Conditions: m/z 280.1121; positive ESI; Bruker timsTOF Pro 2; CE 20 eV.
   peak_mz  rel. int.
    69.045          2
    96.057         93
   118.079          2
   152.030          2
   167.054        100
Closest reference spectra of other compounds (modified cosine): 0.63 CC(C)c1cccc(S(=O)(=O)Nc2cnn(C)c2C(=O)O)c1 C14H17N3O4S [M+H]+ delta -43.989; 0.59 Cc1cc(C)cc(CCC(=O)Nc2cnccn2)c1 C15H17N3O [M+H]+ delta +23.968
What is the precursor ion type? [M+H]+
Possible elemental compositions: C13H17N3O2S (+2.4 ppm), C18H14FNO (-4.0 ppm), C11H19FNO4P (+4.5 ppm), C10H15F2N3O4 (+6.3 ppm); 24 CHNOPSFCl formulas within 10 ppm
Neutral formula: C13H17N3O2S
Q: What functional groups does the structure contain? sulfone, benzene ring
Structure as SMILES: CC(C)c1ccc(S(=O)(=O)Cc2cnn(C)n2)cc1
